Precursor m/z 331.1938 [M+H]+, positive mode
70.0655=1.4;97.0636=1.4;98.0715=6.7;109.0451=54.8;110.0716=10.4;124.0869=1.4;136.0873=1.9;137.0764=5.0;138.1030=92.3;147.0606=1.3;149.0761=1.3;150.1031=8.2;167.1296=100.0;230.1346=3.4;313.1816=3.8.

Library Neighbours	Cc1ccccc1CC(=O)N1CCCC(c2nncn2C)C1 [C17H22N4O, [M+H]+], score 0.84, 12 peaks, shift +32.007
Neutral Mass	330.1856
Formula	C18H23FN4O
Fragments	167.1296 C8H15N4+, 138.1030 C7H12N3+, 109.0451 C7H6F+
Diagnostic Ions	109.0451 = fluorobenzyl
Smiles	CC(Cc1cccc(F)c1)C(=O)N1CCCC(c2nncn2C)C1
Name	3-(3-fluorophenyl)-2-methyl-1-[3-(4-methyl-4H-1,2,4-triazol-3-yl)piperidin-1-yl]propan-1-one
Instrument	Bruker timsTOF Pro 2
Collision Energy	40 eV
Ccs	168.2
